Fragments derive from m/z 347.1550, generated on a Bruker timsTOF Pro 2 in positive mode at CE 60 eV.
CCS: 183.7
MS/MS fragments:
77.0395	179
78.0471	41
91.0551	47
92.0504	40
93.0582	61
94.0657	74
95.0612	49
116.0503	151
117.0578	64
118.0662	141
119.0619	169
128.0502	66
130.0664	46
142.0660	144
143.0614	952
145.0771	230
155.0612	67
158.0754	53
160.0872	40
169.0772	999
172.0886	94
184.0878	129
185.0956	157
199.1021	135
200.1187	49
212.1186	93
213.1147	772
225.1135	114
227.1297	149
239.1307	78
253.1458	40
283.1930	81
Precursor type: [M+H]+. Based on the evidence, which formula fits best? C17H22N4O2S. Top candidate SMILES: Cc1nc(Nc2ccccc2)cc(N2CCS(=O)(=O)CC(C)C2)n1.
